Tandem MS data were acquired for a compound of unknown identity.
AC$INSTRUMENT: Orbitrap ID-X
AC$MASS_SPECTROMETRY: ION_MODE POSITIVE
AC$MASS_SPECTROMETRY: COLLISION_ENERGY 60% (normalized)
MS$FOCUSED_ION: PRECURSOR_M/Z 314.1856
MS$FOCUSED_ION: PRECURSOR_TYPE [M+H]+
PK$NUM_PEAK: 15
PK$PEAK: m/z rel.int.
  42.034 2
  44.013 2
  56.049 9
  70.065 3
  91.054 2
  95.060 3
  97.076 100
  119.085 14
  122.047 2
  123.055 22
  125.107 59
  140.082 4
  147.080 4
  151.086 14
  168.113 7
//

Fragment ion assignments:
168.113 C8H14N3O+, 151.086 C8H11N2O+, 147.080 C10H11O+, 140.082 C6H10N3O+, 125.107 C7H13N2+, 123.055 C6H7N2O+, 119.085 C9H11+, 97.076 C5H9N2+
Peak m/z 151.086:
C8H11N2O+
Suggest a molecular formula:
C18H23N3O2
Identify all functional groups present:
amide; benzene ring; pyrazole
SMILES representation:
O=C(NC1COc2c1ccc(C)c2C)c1c(C)nn(CC)c1C
